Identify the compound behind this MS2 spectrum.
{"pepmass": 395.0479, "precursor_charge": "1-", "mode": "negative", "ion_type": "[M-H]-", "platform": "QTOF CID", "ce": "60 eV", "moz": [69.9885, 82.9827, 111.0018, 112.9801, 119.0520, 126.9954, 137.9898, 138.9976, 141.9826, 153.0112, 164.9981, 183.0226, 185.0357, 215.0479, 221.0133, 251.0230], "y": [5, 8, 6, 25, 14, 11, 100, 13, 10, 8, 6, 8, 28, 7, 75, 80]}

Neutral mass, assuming [M-H]-: 395.0479 + 1.0073 = 396.0552 Da.
Tolerance 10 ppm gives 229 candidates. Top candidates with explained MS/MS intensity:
C12H14F2N4O7S +0.1 ppm, 100%
C16H9FN8O2S -0.4 ppm, 100%
C15H11ClF2N6O3 +0.6 ppm, 100%
C18H12F4N2O2S -1.0 ppm, 100%
C17H17ClN2O5S +1.3 ppm, 100%
Explained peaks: C17H17ClN2O5S ties C12H14F2N4O7S. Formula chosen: C17H17ClN2O5S (+1.3 ppm, RDBE 10).
Breaking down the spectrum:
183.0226 C7H7N2O2S-, loss of C10H9ClO3
153.0112 C8H6ClO-, loss of C9H10N2O4S
138.9976 C5H3N2OS-, loss of C12H13ClO4
137.9898 C5H2N2OS-, loss of C12H14ClO4
126.9954 C6H4ClO-, loss of C11H12N2O4S
112.9801 C5H2ClO-, loss of C12H14N2O4S
111.0018 C4H3N2S-, loss of C13H13ClO5
Annotated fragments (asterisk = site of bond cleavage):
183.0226 *Nc1nc(CC(=O)OCC)cs1
111.0018 *Cc1csc(N*)n1
Conclusion: ethyl 2-[2-(9-chloro-3,4-dihydro-2H-1,5-benzodioxepine-7-amido)-1,3-thiazol-4-yl]acetate, C17H17ClN2O5S, CCOC(=O)Cc1csc(NC(=O)c2cc(Cl)c3c(c2)OCCCO3)n1.
